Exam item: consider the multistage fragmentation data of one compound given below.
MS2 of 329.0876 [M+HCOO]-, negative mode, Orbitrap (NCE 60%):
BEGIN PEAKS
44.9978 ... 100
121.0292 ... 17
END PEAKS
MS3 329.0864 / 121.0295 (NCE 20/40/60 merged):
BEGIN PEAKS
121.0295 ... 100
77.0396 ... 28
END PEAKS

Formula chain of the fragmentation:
C14H17O9-, minus C7H12O7 gives C7H5O2-
What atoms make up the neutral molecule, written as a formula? C13H16O7. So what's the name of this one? periplanetin. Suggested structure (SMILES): C1(OC(=O)c2ccccc2)OC(CO)C(O)C(O)C1O. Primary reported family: Rosaceae.
